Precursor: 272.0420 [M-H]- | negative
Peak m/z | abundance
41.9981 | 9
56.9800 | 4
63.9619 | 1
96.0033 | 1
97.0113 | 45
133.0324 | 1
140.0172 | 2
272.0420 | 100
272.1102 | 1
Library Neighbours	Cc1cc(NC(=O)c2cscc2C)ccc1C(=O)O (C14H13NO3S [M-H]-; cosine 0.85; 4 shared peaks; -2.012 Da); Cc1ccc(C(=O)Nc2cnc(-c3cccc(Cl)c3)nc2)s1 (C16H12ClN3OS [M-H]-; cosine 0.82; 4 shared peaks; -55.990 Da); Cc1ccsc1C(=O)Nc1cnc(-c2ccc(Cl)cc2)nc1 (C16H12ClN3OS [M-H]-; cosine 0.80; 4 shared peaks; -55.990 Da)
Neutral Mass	273.0493
Formula	C11H15NO3S2
Precursor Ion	C11H14NO3S2-
Fragments	97.0113 C5H5S-, 56.9800 C2HS-, 41.9981 CNO-
Smiles	CCC1(S(=O)(=O)NC(=O)c2ccc(C)s2)CC1
Instrument	Orbitrap ID-X
Collision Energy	stepped or merged NCE 20/45/60
